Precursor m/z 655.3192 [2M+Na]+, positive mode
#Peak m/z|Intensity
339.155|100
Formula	C15H20N6O2
Fragments	339.155 C15H20N6NaO2+
Instrument	Bruker timsTOF Pro 2
Collision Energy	20 eV
Ccs	273.2
